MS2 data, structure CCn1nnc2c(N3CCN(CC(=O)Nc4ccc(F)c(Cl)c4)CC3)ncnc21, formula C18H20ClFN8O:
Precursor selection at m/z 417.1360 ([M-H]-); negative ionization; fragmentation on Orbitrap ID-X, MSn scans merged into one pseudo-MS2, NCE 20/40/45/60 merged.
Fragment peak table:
intense: m/z 106.0285, 119.0360 [C5H3N4-], 163.0735 [C6H7N6-]
moderate: m/z 64.0066 [C3N2-], 92.0254, 144.0018 [C6H4ClFN-], 227.0390 [C10H9ClFN2O-], 417.1351 [C18H19ClFN8O-]
